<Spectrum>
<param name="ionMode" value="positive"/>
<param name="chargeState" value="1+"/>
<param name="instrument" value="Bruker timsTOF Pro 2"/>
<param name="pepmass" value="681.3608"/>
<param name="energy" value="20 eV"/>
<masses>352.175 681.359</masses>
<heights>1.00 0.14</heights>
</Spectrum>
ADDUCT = [2M+Na]+
FORMULA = C17H23N5O2
PRECURSOR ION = C34H46N10NaO4+
